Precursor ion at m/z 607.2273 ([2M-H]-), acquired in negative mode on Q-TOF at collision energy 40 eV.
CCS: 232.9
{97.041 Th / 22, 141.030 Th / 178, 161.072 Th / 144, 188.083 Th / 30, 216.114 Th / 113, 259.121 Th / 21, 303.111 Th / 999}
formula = C14H16N4O4
rdbe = 9
smiles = Cc1ccc(C)c(-n2cnc(=O)n2CC(=O)NCC(=O)O)c1
name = 2-{2-[2-(2,5-dimethylphenyl)-5-oxo-2,5-dihydro-1H-1,2,4-triazol-1-yl]acetamido}acetic acid
